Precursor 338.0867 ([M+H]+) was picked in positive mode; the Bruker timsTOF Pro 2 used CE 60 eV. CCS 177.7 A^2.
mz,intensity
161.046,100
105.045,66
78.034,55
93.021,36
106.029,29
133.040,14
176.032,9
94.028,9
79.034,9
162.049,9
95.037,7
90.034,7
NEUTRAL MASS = 337.0787
PRECURSOR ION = C14H11F3N5O2+
FRAGMENTS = 161.046 C7H5N4O+, 105.045 C6H5N2+, 78.034 C5H4N+
FORMULA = C14H10F3N5O2
RDBE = 11
GROUPS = amide; benzene ring; pyridine; trifluoromethyl
SMILES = O=C(Nc1ccc2[nH]nnc2c1)c1cccc(OCC(F)(F)F)n1
